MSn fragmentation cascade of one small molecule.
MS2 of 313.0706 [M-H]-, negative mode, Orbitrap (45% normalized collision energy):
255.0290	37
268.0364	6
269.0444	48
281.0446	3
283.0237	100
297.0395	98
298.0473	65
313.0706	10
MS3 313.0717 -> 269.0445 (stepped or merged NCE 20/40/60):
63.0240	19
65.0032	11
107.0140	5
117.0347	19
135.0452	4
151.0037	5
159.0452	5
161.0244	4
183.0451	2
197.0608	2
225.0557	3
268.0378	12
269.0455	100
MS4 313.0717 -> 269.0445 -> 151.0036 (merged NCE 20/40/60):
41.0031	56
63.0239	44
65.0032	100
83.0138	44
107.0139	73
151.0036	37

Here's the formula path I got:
C17H13O6- -(C2H4O)-> C15H9O5-
Q: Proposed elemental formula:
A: C17H14O6
Q: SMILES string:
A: COc1cc(O)c2c(=O)cc(-c3ccc(O)c(OC)c3)oc2c1
Q: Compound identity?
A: Velutin
